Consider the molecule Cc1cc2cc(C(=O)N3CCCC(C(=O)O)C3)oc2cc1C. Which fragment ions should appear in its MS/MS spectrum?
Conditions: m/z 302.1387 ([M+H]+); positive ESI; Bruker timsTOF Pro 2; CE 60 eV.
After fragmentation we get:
# high [30-100%]
117.0703 115.0547 91.0545 173.0601
# low [0-5%]
102.0466
